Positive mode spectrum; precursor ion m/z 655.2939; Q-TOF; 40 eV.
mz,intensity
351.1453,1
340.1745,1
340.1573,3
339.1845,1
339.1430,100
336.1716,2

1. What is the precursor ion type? [2M+Na]+
2. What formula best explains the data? C16H20N4O3
3. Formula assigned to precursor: C32H40N8NaO6+
